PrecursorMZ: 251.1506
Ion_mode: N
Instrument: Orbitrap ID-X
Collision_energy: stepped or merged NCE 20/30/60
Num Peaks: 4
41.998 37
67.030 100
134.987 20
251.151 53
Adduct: [M-H]-
Formula: C12H20N4O2
Diagnostic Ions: 41.998 = cyanate
Smiles: C1CC(CO)CN(C(=O)NCCn2ccnc2)C1
